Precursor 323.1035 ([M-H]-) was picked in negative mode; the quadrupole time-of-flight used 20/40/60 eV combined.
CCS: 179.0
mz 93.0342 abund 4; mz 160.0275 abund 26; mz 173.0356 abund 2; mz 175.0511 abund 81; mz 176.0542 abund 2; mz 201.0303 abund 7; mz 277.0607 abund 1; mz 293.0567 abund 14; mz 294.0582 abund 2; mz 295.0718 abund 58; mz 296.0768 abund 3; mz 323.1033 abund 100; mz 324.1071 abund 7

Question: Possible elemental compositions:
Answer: C18H16N2O4 (-0.7 ppm), C14H20F3O3P (+1.7 ppm), C19H17FN2S (+3.5 ppm); 64 CHNOPSFCl formulas within 10 ppm
Question: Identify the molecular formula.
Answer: C18H16N2O4
Question: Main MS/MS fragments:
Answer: 295.0718 C16H11N2O4-; 175.0511 C9H7N2O2-; 160.0275 C8H4N2O2-
Question: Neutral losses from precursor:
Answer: C2H4 (ethylene) to 295.0718
Question: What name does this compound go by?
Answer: 2-ethoxy-N-(2-methyl-1,3-dioxo-2,3-dihydro-1H-isoindol-5-yl)benzamide
Question: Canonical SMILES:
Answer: CCOc1ccccc1C(=O)Nc1ccc2c(c1)C(=O)N(C)C2=O
